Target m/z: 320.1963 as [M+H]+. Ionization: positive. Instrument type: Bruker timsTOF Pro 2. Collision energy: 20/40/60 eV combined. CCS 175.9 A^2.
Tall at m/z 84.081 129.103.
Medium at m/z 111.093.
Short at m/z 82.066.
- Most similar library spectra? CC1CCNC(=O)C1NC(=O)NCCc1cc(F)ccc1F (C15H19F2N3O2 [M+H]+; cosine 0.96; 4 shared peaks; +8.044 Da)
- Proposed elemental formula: C17H25N3O3
- Label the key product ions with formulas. 129.103 C6H13N2O+; 111.093 C6H11N2+; 84.081 C5H10N+
- Substructure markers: 84.081 = tetrahydropyridinium (piperidine type)
- Functional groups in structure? lactam; urea; benzene ring
- SMILES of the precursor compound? N(C(=O)NC1C(=O)NCCC1C)C(C)COc1cccc(C)c1
